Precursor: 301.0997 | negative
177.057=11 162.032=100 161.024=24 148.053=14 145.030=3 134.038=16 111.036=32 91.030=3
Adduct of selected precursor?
[M-H]-
Which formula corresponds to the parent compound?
C16H15FN2O3
MS2 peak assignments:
177.057 C10H9O3-; 148.053 C9H8O2-; 111.036 C5H4FN2-
RDBE:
10
Structure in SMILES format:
COc1ccc2c(c1)CC(C(=O)Nc1ccc(F)cn1)CO2
Which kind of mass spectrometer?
Bruker timsTOF Pro 2
Collision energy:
40 eV
CCS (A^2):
173.4
